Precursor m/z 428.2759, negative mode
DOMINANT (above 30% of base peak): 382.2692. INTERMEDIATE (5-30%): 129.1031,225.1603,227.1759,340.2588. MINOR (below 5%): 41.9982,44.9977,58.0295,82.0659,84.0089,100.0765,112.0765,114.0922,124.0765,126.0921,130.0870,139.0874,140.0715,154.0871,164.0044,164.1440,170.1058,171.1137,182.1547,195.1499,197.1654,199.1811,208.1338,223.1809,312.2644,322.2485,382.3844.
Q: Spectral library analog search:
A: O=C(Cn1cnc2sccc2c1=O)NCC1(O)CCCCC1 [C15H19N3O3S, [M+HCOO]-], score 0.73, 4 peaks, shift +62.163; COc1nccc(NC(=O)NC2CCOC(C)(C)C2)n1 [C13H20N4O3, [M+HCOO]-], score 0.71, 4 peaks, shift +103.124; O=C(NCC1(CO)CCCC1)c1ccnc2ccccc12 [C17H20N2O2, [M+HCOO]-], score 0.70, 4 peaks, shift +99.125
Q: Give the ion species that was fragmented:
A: [M+HCOO]-
Q: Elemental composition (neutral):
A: C20H37N3O4
Q: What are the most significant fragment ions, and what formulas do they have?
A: 382.2692 C20H36N3O4-; 340.2588 C18H34N3O3-; 227.1759 C12H23N2O2-; 225.1603 C12H21N2O2-; 129.1031 C6H13N2O-
Q: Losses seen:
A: CH2O2 (formic acid from the adduct) to 382.2692
Q: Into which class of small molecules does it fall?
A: Carboxylic acids and derivatives / Amino acids, peptides, and analogues
Q: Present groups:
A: amide, aldehyde
Q: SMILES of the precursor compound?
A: CCCCC(C=O)NC(=O)C(CC(C)C)NC(=O)C(CC(C)C)NC(C)=O
Q: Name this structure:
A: Calpain inhibitor I
Q: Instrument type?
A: Orbitrap ID-X, MSn scans merged into one pseudo-MS2
Q: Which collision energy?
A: NCE 15/20/40/60 merged
